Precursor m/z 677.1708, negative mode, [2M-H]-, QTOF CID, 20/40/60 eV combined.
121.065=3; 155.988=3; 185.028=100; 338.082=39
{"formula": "C14H17N3O5S", "fragments": "338.082 C14H16N3O5S-; 185.028 C8H9O3S-; 155.988 C4H2N3O2S-", "smiles": "CCOc1ccc(S(=O)(=O)NC(C(=O)O)c2ccnn2C)cc1"}
